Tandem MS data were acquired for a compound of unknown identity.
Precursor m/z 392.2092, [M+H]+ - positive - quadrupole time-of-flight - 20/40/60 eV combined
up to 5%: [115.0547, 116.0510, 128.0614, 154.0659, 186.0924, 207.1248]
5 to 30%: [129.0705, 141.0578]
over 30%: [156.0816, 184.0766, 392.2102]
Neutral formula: C22H25N5O2. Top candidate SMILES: COC1CC(c2nc(C3CC3)n[nH]2)N(C(=O)c2cc3cc(C)ccc3nc2C)C1.
